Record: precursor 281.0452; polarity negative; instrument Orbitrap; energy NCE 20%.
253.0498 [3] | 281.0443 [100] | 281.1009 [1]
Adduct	[M-H]-
Formula	C16H10O5
Class	Isoflavonoids
Groups	phenol, benzene ring
Smiles	O=c1c(-c2ccc3c(c2)OCO3)coc2cc(O)ccc12
Name	Pseudobaptigenin
Main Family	Fabaceae
